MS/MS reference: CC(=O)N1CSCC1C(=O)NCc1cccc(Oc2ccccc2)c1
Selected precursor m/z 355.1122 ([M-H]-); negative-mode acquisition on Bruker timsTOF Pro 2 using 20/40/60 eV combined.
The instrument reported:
Moderate (5 to 30%)	355.1120 309.1247 279.1135 93.0351
Intense (over 30%)	267.1142 313.1016 284.0756 240.1031
CCS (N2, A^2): 187.1
